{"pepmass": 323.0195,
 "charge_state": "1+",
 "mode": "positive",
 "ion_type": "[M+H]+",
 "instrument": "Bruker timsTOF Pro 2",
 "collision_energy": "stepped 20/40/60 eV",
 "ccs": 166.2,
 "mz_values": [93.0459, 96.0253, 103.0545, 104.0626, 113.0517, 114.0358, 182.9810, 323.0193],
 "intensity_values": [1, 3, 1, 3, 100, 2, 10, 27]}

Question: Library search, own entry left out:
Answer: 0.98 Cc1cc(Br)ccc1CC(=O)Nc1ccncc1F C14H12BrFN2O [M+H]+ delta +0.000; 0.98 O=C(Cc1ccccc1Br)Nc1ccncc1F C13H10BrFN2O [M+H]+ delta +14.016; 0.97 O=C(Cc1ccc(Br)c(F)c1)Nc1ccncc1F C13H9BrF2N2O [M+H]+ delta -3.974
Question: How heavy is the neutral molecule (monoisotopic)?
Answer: 322.0117
Question: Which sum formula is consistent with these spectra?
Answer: C14H12BrFN2O
Question: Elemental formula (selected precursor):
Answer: C14H13BrFN2O+
Question: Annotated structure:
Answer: Cc1c(Br)cccc1CC(=O)Nc1ccncc1F
